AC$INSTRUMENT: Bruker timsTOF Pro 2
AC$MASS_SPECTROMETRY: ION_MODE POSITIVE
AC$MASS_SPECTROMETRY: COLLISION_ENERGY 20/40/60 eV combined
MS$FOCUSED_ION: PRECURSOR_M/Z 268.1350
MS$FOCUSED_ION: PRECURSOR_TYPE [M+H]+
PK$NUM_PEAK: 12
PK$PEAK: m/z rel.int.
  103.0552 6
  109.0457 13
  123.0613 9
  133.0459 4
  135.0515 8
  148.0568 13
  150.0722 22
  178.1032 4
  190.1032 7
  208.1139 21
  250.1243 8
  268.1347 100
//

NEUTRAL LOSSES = C2H4O2 (acetic acid) to 208.1139
FORMULA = C14H18FNO3
SMILES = CC1CN(CCC(=O)O)CC(c2ccc(F)cc2)O1
